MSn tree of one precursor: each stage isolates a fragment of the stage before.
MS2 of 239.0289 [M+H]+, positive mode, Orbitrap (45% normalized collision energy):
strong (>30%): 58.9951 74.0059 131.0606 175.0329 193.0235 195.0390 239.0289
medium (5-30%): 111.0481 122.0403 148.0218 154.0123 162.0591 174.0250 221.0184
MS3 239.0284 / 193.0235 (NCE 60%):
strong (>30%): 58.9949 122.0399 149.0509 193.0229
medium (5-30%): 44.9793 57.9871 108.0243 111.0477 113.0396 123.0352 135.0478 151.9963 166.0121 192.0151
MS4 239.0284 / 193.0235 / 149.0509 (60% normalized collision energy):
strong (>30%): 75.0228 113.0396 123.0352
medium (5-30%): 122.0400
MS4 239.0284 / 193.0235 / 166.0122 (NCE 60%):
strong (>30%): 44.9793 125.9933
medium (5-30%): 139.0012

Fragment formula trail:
C10H8FN2O2S+, minus CH2O2 gives C9H6FN2S+, minus CS gives C8H6FN2+
C10H8FN2O2S+, minus CH2O2 gives C9H6FN2S+, minus CHN gives C8H5FNS+
formula	C10H7FN2O2S
name	2-fluoro-4-[(1,3-thiazol-2-yl)amino]benzoic acid
smiles	O=C(O)c1ccc(Nc2nccs2)cc1F
